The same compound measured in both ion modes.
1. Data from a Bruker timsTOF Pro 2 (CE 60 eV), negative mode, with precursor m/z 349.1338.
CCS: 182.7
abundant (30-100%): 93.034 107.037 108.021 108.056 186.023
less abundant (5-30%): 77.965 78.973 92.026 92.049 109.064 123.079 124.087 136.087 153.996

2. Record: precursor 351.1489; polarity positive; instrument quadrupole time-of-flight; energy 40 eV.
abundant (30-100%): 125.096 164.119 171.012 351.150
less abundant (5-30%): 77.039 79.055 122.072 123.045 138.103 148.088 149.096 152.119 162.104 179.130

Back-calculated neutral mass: 350.1411 from 349.1338 as [M-H]-; 350.1416 from 351.1489 as [M+H]+.
1. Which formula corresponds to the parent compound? C16H22N4O3S
2. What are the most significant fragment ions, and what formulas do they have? from the [M+H]+ precursor, 179.130 C9H15N4+; 171.012 C7H7O3S+; 164.119 C9H14N3+; 138.103 C7H12N3+; 77.039 C6H5+
3. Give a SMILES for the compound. c1ccc(OC)c(S(=O)(=O)NC2CCc3nnc(C(C)C)n3C2)c1
4. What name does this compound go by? 2-methoxy-N-[3-(propan-2-yl)-5H,6H,7H,8H-[1,2,4]triazolo[4,3-a]pyridin-6-yl]benzene-1-sulfonamide
